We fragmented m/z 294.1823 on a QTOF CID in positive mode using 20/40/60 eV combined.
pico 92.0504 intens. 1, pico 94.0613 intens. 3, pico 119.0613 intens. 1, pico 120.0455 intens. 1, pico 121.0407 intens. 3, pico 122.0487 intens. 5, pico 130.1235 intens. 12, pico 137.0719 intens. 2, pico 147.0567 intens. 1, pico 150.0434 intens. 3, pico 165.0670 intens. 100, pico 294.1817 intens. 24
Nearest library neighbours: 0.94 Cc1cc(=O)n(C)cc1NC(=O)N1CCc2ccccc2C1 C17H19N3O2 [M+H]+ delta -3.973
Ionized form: [M+H]+
Assigned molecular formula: C15H23N3O3
Which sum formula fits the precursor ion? C15H24N3O3+
For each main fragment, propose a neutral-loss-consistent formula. 165.0670 C8H9N2O2+; 150.0434 C7H6N2O2+; 130.1235 C7H16NO+; 122.0487 C6H6N2O+; 121.0407 C6H5N2O+
Putative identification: 1-(1,4-dimethyl-6-oxo-1,6-dihydropyridin-3-yl)-3-ethyl-3-[(oxolan-2-yl)methyl]urea
Canonical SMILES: CCN(CC1CCCO1)C(=O)Nc1cn(C)c(=O)cc1C
